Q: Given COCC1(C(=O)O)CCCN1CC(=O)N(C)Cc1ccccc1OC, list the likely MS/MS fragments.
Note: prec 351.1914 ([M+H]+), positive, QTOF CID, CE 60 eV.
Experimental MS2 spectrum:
#1 peak 91.054 / 100 (C7H7+)
#2 peak 114.092 / 91 (C6H12NO+)
#3 peak 96.081 / 46 (C6H10N+)
#4 peak 82.065 / 43 (C5H8N+)
#5 peak 126.092 / 19 (C7H12NO+)
#6 peak 121.065 / 18 (C8H9O+)
#7 peak 98.060 / 9 (C5H8NO+)
#8 peak 110.060 / 9 (C6H8NO+)
#9 peak 93.070 / 7 (C7H9+)
#10 peak 85.065 / 5 (C5H9O+)
#11 peak 94.065 / 5 (C6H8N+)
#12 peak 65.038 / 4 (C5H5+)
